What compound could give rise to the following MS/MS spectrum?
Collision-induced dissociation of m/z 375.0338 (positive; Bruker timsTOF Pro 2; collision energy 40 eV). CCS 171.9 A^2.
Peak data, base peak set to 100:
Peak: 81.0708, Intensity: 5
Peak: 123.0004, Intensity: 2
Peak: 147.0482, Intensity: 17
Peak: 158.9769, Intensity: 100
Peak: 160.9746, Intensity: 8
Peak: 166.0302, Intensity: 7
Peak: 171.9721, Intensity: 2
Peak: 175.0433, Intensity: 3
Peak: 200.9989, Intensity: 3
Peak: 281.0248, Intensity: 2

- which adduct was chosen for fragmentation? [M+H]+
- From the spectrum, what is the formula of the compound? C15H16Cl2N2O3S
- Inferred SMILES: n1c(Cc2c(Cl)cccc2Cl)noc1CC1CCCS(=O)(=O)C1
